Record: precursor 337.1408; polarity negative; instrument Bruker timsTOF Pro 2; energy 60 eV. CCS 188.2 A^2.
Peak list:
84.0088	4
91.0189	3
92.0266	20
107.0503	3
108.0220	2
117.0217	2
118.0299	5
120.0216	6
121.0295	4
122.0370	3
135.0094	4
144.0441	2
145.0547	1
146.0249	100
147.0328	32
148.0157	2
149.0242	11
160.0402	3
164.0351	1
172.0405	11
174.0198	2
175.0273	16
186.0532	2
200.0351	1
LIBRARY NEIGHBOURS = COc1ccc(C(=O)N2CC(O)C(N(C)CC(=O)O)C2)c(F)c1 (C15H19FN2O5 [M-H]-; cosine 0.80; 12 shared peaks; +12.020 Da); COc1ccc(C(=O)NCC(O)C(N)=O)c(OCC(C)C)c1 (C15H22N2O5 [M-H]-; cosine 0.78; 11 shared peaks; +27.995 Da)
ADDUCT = [M-H]-
NEUTRAL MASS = 338.1478
CANDIDATE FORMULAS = C16H22N2O6 (+0.9 ppm), C19H27ClOS (+2.8 ppm), C18H27O2PS (+3.4 ppm), C14H19FN6O3 (-6.5 ppm), C11H20F2N6O4 (-9.9 ppm); 52 CHNOPSFCl formulas within 10 ppm
FORMULA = C16H22N2O6
SMILES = COc1ccc(C(=O)N2CC(O)C(N(C)CC(=O)O)C2)c(OC)c1
